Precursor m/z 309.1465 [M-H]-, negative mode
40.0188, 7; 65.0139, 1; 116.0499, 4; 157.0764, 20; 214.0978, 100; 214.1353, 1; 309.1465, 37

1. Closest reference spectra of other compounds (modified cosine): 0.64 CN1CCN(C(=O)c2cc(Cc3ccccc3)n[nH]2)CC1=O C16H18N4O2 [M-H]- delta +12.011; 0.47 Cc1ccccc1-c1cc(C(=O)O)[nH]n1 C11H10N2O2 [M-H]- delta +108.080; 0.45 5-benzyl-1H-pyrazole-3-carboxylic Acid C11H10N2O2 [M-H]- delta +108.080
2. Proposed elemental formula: C16H18N6O
3. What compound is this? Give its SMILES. Cc1ccc(-c2cc(C(=O)N(C)Cc3n[nH]c(C)n3)[nH]n2)cc1
4. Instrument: Orbitrap ID-X
5. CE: merged NCE 20/30/60
